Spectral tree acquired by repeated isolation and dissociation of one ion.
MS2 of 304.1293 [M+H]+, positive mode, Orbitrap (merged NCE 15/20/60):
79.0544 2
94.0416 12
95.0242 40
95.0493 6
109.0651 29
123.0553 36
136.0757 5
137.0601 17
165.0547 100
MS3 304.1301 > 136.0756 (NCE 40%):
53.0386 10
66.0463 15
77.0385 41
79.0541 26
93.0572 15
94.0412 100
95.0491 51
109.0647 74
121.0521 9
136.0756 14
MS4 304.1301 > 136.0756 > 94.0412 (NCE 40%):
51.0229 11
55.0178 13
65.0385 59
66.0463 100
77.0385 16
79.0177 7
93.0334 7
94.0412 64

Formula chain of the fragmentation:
C15H18N3O4+ -(C7H8N2O3)-> C8H10NO+ -(C2H4N)-> C6H6O+
Q: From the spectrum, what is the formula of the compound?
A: C15H17N3O4
Q: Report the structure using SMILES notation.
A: CCn1cc(C(=O)NC(C(=O)O)c2ccc(OC)cc2)cn1
